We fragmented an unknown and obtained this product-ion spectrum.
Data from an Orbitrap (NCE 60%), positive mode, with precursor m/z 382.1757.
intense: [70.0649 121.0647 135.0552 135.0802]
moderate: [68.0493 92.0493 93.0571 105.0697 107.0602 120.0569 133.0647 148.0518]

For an [M+H]+ ion, the uncharged species has mass 382.1757 - 1.0073 = 381.1684 Da.
How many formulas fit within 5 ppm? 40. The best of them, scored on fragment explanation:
C11H21F2N9O4 -0.1 ppm, 100%
C16H24ClN7O2 +1.1 ppm, 100%
C21H23N3O4 -1.1 ppm, 100%
Candidate C21H23N3O4 preferred (-1.1 ppm, RDBE 12); candidates such as C11H21F2N9O4 achieve the same coverage only with more heteroatom kinds.
My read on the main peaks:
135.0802 C9H11O+, loss of C12H13N3O3
135.0552 C7H7N2O+, loss of C14H17NO3
121.0647 C8H9O+, loss of C13H15N3O3
120.0569 C8H8O+, loss of C13H16N3O3
92.0493 C6H6N+, loss of C15H18N2O4
70.0649 C4H8N+, loss of C17H16N2O4
68.0493 C4H6N+, loss of C17H18N2O4
Rough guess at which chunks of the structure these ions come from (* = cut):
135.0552 *C(=O)NCc1ccncc1
121.0647 *C(*)c1ccc(OC)cc1
120.0569 *C(*)c1ccc(OC)cc1
92.0493 *Cc1ccncc1
Correct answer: COc1ccc(C2C(C(=O)NCc3ccncc3)OCC(=O)N2C2CC2)cc1 with formula C21H23N3O4
Stereo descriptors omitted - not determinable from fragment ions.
